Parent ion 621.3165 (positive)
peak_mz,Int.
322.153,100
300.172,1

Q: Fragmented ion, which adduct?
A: [2M+Na]+
Q: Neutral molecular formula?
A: C17H21N3O2
Q: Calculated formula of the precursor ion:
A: C34H42N6NaO4+
Q: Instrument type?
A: Bruker timsTOF Pro 2
Q: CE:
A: stepped 20/40/60 eV
Q: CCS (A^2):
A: 243.3
